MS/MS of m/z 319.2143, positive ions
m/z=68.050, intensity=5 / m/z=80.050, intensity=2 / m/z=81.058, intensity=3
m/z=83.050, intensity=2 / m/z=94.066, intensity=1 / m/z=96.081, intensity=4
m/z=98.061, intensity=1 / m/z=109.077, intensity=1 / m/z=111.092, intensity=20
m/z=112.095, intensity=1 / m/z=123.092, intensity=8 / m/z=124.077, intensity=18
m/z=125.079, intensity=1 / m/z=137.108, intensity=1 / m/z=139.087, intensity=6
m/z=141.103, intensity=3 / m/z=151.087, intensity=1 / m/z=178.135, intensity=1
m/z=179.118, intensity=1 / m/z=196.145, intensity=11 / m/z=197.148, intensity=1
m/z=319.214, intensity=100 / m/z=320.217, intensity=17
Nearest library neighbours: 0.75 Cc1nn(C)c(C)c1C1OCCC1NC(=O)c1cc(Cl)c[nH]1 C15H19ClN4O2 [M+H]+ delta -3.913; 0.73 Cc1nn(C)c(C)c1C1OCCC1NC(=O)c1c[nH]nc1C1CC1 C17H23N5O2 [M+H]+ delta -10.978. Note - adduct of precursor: [M+H]+. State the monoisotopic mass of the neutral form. 318.2056. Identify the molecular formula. C17H26N4O2. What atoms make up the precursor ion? C17H27N4O2+. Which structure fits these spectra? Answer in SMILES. CCc1onc(C)c1CNC1CCOC1c1c(C)nn(C)c1C. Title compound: rac-(2R,3S)-N-[(5-ethyl-3-methyl-1,2-oxazol-4-yl)methyl]-2-(1,3,5-trimethyl-1H-pyrazol-4-yl)oxolan-3-amine. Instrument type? Bruker timsTOF Pro 2. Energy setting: stepped 20/40/60 eV. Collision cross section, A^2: 169.5.
